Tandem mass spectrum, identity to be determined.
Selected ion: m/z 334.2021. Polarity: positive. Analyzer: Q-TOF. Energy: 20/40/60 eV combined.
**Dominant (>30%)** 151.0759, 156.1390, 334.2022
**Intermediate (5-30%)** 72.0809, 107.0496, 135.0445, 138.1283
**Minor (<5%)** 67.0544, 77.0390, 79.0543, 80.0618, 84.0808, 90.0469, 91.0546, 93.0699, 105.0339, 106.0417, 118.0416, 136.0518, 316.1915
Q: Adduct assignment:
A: [M+H]+
Q: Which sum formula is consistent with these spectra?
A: C19H27NO4
Q: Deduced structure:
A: COc1ccc(CC(=O)N2CC(C)(C)OC3CCCC32)cc1OC
